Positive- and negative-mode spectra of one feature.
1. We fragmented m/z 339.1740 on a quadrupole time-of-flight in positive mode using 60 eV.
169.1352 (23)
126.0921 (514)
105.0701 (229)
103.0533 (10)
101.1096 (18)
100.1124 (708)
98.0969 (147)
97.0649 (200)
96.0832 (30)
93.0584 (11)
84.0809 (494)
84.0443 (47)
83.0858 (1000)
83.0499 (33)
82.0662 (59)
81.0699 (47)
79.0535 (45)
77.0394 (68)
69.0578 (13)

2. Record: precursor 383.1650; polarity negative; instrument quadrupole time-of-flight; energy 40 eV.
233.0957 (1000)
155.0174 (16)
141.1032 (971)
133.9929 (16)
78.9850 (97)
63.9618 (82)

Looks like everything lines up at 338.1667 from 339.1740 as [M+H]+, 338.1668 from 383.1650 as [M+HCOO]- neutral.
Formula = C17H26N2O3S
Fragments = from the [M+HCOO]- precursor, 233.0957 C9H17N2O3S-; 141.1032 C7H13N2O-; 78.9850 CH3O2S-; 63.9618 O2S-
Smiles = CC1CCN(C(=O)NCCS(=O)(=O)CCc2ccccc2)CC1
